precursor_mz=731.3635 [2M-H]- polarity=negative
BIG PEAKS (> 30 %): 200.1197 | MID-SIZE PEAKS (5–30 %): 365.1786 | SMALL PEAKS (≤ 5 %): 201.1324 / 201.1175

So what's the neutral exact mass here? 366.1856
Anyone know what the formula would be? C21H23FN4O
Top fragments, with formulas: 365.1786 C21H22FN4O-; 200.1197 C12H14N3-
Top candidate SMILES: CC(NC(=O)N1CCC(c2nc3ccccc3[nH]2)CC1)c1ccc(F)cc1
MS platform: Bruker timsTOF Pro 2
Which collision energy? 40 eV
Collision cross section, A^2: 266.5
